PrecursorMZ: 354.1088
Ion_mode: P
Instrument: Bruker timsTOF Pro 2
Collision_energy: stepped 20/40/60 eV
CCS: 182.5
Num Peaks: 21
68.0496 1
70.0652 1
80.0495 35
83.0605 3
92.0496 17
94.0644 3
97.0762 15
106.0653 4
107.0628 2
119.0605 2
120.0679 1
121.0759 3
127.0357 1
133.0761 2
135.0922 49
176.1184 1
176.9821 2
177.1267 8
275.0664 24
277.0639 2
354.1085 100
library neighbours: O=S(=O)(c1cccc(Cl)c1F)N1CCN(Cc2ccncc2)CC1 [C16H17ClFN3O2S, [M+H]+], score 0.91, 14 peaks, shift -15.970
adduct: [M+H]+
candidate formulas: C16H17F2N3O2S (+1.6 ppm), C8H22ClFN5O5P (-4.5 ppm), C9H14F3N9OS (+6.0 ppm); 98 CHNOPSFCl formulas within 10 ppm
formula: C16H17F2N3O2S
fragments: 275.0664 C11H13F2N2O2S+, 135.0922 C8H11N2+, 106.0653 C7H8N+, 97.0762 C5H9N2+, 94.0644 C6H8N+, 92.0496 C6H6N+, 83.0605 C4H7N2+, 80.0495 C5H6N+
rdbe: 9
groups: tertiary amine, sulfonamide, benzene ring, pyridine, piperazine, aryl fluoride
smiles: O=S(=O)(c1ccc(F)cc1F)N1CCN(Cc2ccncc2)CC1
